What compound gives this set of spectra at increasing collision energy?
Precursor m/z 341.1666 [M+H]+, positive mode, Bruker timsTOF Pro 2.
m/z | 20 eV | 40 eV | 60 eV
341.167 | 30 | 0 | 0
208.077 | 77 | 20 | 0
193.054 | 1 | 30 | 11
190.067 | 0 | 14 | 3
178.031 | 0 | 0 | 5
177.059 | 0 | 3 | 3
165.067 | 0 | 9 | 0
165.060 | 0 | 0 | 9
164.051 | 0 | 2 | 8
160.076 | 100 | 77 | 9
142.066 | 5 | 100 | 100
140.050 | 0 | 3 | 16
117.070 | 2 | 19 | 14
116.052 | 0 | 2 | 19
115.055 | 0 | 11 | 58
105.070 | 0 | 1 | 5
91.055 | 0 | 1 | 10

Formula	C20H21FN2O2
Smiles	COc1cc2c(cc1F)CN(C(=O)N1CCc3ccccc3C1)CC2
